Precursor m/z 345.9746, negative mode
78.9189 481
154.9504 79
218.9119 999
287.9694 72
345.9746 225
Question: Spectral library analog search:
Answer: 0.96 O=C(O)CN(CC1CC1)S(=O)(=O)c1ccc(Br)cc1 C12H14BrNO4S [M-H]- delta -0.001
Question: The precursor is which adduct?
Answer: [M-H]-
Question: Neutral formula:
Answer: C12H14BrNO4S
Question: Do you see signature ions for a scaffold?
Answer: 78.9189 = bromide
Question: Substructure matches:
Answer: carboxylic acid; sulfonamide; benzene ring; aryl bromide
Question: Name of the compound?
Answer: 2-[N-(cyclopropylmethyl)-3-bromobenzenesulfonamido]acetic acid
Question: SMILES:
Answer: O=C(O)CN(CC1CC1)S(=O)(=O)c1cccc(Br)c1
Question: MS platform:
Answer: Bruker timsTOF Pro 2
Question: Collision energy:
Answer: 20/40/60 eV combined
Question: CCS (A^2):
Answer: 168.6
